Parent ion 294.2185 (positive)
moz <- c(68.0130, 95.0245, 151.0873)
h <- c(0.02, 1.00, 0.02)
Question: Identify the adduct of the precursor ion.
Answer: [M+H]+
Question: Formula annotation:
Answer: C16H27N3O2
Question: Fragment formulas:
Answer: 95.0245 C4H3N2O+
Question: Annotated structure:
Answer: CC(C)Cn1cc(C(=O)NCC2CCCC(C)(C)O2)cn1
Question: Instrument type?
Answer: Bruker timsTOF Pro 2
Question: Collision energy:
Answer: 60 eV
Question: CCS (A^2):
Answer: 177.5
